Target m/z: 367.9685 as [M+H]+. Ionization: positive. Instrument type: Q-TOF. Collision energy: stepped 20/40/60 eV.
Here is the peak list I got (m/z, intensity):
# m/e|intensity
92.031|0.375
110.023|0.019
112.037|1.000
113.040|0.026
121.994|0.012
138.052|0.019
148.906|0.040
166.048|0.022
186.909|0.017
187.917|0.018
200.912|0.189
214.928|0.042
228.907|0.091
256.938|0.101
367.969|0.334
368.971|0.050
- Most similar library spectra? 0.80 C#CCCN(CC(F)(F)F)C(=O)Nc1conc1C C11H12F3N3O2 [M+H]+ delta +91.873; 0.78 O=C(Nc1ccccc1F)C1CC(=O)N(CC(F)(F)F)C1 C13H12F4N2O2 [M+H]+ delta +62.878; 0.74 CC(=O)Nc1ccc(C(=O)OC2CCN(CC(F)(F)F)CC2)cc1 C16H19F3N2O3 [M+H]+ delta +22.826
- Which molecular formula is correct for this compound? C11H9BrF3N3OS
- Canonical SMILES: FC(F)(F)CN1CC(c2nc(-c3cc(Br)cs3)no2)C1
